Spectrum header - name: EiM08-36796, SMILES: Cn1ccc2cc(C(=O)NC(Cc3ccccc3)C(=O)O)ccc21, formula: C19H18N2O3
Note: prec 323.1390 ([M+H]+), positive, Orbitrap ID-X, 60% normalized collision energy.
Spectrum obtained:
strong (>30%): 130.065 [C9H8N+] 148.075 [C9H10NO+] 158.060 [C10H8NO+]
medium (5-30%): 103.054 [C8H7+] 158.071
weak (<5%): 128.049 [C9H6N+]
